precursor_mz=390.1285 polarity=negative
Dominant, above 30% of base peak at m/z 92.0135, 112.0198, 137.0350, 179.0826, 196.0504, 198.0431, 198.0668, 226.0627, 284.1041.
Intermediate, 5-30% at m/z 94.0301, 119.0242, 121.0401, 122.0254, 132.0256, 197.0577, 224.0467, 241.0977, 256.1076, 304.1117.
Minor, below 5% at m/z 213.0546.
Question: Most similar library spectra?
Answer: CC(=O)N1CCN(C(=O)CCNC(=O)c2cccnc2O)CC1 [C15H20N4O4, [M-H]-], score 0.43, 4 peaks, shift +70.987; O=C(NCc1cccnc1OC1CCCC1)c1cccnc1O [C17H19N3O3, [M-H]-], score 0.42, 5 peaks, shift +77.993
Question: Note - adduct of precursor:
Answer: [M+HCOO]-
Question: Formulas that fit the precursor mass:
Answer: C15H18F3N3O3 (+0.8 ppm), C23H17F2N (-7.6 ppm), C13H26ClFNO4P (+9.0 ppm), C11H23NO11 (+9.2 ppm); 67 CHNOPSFCl formulas within 10 ppm
Question: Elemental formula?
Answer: C15H18F3N3O3
Question: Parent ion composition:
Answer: C16H19F3N3O5-
Question: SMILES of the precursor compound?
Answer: CC(C)Oc1ncccc1C(=O)N1CC(C(N)=O)C(C(F)(F)F)C1
Question: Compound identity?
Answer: (3S,4S)-1-[2-(propan-2-yloxy)pyridine-3-carbonyl]-4-(trifluoromethyl)pyrrolidine-3-carboxamide
Question: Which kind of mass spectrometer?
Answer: Bruker timsTOF Pro 2
Question: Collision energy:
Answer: 40 eV
Question: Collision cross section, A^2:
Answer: 192.9
